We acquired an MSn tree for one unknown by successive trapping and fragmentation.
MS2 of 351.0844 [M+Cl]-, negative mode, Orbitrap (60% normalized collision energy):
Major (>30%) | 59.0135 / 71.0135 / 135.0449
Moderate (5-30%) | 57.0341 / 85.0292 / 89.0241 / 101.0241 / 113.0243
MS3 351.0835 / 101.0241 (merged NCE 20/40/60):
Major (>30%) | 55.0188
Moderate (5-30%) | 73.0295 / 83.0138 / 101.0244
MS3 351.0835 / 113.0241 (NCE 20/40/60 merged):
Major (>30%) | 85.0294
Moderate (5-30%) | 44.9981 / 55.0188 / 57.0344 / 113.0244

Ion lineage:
C14H20ClO8-, minus C10H15ClO5 gives C4H5O3-
C14H20ClO8-, minus C9H15ClO5 gives C5H5O3-
FORMULA: C14H20O8
CLASS: Organooxygen compounds / Carbohydrates and carbohydrate conjugates
SMILES: OCC1OC(OCCc2ccc(O)c(O)c2)C(O)C(O)C1O
NAME: dopaol beta-D-glucoside
